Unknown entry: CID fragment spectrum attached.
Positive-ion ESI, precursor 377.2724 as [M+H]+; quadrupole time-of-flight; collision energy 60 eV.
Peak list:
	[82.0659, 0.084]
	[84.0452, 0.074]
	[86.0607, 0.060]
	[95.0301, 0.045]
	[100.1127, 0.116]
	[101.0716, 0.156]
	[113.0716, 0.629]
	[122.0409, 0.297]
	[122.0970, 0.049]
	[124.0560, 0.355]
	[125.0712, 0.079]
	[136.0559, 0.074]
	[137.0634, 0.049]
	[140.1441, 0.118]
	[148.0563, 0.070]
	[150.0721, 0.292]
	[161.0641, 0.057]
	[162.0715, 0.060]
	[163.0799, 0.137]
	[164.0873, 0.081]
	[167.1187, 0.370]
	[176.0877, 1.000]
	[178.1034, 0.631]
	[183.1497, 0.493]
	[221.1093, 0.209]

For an [M+H]+ ion, the uncharged species has mass 377.2724 - 1.0073 = 376.2651 Da.
Tolerance 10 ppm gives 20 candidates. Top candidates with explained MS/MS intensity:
C20H40O4S +1.0 ppm, 56%
C13H32N10O3 -2.0 ppm, 74%
C21H33FN4O +3.4 ppm, 100%
C16H36N6O2S +8.2 ppm, 95%
Annotation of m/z 95.0301 as C6H4F+ requires C21H33FN4O; C16H36N6O2S cannot supply it.
Most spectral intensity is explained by C21H33FN4O; it sits at +3.4 ppm with RDBE 7.
Which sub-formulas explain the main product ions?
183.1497 C10H19N2O+, loss of C11H15FN2
178.1034 C11H13FN+, loss of C10H21N3O
176.0877 C11H11FN+, loss of C10H23N3O
167.1187 C9H15N2O+, loss of C12H19FN2
113.0716 C5H9N2O+, loss of C16H25FN2
Bond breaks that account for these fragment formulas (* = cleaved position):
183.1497 *C(=O)NCC(C)N1CCCCC1C
178.1034 *CC1CCN(c2ccc(F)cc2)C1
176.0877 *CC1CCN(c2ccc(F)cc2)C1
113.0716 *CNC(=O)NCC(*)C
It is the C21H33FN4O compound drawn as CC1CCCCN1C(C)CNC(=O)NCC1CCN(c2ccc(F)cc2)C1.
